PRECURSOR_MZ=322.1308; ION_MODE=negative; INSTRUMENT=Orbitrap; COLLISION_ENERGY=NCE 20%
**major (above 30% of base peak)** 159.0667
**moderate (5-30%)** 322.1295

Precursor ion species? [M-H]-
Which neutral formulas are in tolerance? C17H17N5O2 (-0.5 ppm), C11H22ClF4N3O (-2.1 ppm), C14H26FNO2S2 (-2.5 ppm), C11H23Cl2N7 (-3.5 ppm); 17 CHNOPSFCl formulas within 5 ppm
Elemental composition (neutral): C17H17N5O2
Elemental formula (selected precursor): C17H16N5O2-
Molecular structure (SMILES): COc1ccc(NC(=O)c2ccc3nnc(C4CC4)n3n2)c(C)c1
What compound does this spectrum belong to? 3-cyclopropyl-N-(4-methoxy-2-methylphenyl)-[1,2,4]triazolo[4,3-b]pyridazine-6-carboxamide
